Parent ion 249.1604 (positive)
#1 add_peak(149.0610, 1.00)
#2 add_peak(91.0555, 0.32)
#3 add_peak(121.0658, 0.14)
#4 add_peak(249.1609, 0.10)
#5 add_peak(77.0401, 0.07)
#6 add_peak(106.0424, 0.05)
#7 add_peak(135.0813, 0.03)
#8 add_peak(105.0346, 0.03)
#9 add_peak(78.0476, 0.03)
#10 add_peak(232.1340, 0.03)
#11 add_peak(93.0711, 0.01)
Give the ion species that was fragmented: [M+H]+. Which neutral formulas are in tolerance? C11H21FN2O3 (-2.0 ppm), C14H20N2O2 (+2.6 ppm), C12H25O3P (-4.1 ppm), C7H17FN8O (+8.8 ppm); 7 CHNOPSFCl formulas within 10 ppm. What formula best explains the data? C14H20N2O2. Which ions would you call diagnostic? 105.0346 = benzoyl; 77.0401 = phenyl. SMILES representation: COc1cc(C(=O)N2CCC(N)CC2)ccc1C. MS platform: Bruker timsTOF Pro 2. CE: 20/40/60 eV combined. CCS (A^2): 159.8.
